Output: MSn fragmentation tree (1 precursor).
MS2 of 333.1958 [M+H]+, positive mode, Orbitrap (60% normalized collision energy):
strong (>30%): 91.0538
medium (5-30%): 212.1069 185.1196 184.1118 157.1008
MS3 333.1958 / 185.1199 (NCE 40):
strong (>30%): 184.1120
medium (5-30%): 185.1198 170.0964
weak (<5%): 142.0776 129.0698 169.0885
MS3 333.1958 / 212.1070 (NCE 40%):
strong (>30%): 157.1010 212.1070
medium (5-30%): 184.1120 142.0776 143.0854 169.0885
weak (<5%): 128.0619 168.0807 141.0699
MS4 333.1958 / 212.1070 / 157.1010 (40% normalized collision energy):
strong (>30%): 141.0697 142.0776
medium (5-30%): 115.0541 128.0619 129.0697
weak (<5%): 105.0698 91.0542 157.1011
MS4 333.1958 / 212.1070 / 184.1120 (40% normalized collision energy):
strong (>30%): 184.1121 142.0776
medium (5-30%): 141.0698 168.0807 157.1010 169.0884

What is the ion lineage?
C22H25N2O+, minus C9H10NO gives C13H15N+
C22H25N2O+, minus C8H11N gives C14H14NO+, minus C2HNO gives C12H13+
C22H25N2O+, minus C8H11N gives C14H14NO+, minus CO gives C13H14N+
Question: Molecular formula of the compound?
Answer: C22H24N2O
Question: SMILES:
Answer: Cc1ccc(-c2cc(C(=O)N(C)Cc3ccccc3)c(C)[nH]2)cc1C
Question: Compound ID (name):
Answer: N-benzyl-5-(3,4-dimethylphenyl)-N,2-dimethyl-1H-pyrrole-3-carboxamide
